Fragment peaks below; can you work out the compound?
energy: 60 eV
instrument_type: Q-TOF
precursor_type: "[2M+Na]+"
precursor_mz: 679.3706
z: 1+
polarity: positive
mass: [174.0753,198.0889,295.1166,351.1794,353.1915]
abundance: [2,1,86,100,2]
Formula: C18H24N4O2
Name: 1-tert-butyl-4-[(2S)-2-(phenoxymethyl)pyrrolidine-1-carbonyl]-1H-1,2,3-triazole
Smiles: C(Oc1ccccc1)C1CCCN1C(=O)c1cn(C(C)(C)C)nn1
